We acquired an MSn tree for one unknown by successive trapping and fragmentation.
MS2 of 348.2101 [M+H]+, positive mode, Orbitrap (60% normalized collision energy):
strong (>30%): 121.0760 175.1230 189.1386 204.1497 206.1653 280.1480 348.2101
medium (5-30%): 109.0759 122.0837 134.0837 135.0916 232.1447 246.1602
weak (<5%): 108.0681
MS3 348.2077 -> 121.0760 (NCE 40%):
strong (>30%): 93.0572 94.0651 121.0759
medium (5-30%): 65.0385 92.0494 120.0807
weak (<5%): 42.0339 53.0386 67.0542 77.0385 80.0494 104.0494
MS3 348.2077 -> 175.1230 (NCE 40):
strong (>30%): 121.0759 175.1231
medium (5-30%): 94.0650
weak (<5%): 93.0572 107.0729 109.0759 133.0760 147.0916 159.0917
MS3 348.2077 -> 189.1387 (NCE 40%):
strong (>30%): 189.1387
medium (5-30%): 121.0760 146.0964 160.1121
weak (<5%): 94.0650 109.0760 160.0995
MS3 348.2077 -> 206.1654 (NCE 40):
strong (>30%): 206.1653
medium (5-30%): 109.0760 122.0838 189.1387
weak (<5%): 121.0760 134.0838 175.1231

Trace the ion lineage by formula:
C19H30N3OS+ -(C12H21NOS)-> C7H9N2+
C19H30N3OS+ -(C8H15NOS)-> C11H15N2+
C19H30N3OS+ -(C7H13NOS)-> C12H17N2+
C19H30N3OS+ -(C7H10OS)-> C12H20N3+
formula: C19H29N3OS
smiles: Cc1cc(N2CCC(CNC(=O)CSC3CCCC3)CC2)ccn1
